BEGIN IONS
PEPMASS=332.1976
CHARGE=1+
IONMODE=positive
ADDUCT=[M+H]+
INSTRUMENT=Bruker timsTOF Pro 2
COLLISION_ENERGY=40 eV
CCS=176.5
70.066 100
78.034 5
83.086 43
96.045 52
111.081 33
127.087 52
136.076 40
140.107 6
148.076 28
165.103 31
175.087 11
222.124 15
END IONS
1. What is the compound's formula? C18H25N3O3
2. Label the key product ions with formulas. 127.087 C6H11N2O+; 96.045 C5H6NO+; 70.066 C4H8N+
3. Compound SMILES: O=C(CC1CCCC1)NCC(=O)N1CCC(Oc2ccccn2)C1
